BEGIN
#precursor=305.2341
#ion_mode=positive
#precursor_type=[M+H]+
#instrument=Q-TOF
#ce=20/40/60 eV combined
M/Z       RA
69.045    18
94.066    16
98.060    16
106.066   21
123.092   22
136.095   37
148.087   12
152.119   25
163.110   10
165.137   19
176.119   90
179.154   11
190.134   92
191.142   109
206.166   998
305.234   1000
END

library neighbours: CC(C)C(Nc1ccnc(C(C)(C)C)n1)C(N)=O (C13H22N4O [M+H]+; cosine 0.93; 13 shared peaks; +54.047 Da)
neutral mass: 304.2263
formula: C17H28N4O
smiles: CC(C)C(Nc1ccnc(C(C)(C)C)n1)C(=O)N1CCCC1
